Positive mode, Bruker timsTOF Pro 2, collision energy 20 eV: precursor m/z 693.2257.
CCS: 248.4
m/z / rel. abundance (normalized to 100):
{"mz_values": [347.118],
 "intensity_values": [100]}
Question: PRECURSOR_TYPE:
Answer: [2M+H]+
Question: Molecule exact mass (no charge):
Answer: 346.1100
Question: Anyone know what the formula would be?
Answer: C16H18N4O3S
